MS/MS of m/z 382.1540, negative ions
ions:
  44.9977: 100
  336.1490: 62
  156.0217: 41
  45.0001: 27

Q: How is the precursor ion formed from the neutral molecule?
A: [M+HCOO]-
Q: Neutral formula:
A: C17H24ClN3O2
Q: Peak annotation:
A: 336.1490 C17H23ClN3O2-, 156.0217 C7H7ClNO-
Q: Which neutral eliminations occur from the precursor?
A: CH2O2 (formic acid from the adduct) to 336.1490
Q: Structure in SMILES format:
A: COc1ccc(Cl)cc1NC(=O)NC1CC2CCCC(C1)N2C
Q: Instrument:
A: Orbitrap ID-X
Q: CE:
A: NCE 20
